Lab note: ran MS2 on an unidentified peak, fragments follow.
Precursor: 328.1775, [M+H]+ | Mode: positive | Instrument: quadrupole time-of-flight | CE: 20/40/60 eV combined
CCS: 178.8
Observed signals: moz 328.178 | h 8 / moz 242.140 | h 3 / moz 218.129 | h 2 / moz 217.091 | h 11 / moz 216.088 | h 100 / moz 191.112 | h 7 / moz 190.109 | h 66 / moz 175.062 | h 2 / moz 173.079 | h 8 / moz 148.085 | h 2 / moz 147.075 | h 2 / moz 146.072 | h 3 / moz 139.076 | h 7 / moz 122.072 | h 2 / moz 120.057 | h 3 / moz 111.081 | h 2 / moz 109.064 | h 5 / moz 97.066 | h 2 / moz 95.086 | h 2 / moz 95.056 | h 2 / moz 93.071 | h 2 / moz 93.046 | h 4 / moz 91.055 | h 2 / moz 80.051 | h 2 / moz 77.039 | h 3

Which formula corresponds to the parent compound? C17H21N5O2. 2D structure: Cc1ccc(-n2nc(C)cc2NC(=O)C2CCOC2C2CC2)nn1. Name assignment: rac-(2R,3S)-2-cyclopropyl-N-[3-methyl-1-(6-methylpyridazin-3-yl)-1H-pyrazol-5-yl]oxolane-3-carboxamide.
